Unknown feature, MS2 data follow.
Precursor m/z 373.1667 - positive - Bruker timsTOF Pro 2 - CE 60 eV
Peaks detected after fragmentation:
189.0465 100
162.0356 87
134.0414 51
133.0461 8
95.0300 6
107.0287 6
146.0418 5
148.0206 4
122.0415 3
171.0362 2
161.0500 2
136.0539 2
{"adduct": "[M+H]+", "formula": "C19H21FN4O3", "groups": "amide, benzene ring, pyrazole, aryl fluoride", "smiles": "CC(C)(C)OCc1cc(CNC(=O)c2c[nH]nc2-c2ccc(F)cc2)no1"}
